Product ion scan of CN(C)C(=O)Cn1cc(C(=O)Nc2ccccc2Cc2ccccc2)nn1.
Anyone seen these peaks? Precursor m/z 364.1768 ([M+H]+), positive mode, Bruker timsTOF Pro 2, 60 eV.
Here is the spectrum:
- Medium (5-30%): 65.0387,77.0386 [C6H5+],82.0292,86.0602 [C4H8NO+],106.0654 [C7H8N+],117.0577 [C8H7N+],128.0500,130.0656,131.0738,144.0697,146.0603,156.0426,157.0532 [C8H5N4+],158.0592,178.0782,206.0943
- Strong (>30%): 91.0549 [C7H7+],145.0761,171.0553,173.0711
Collision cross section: 182.9
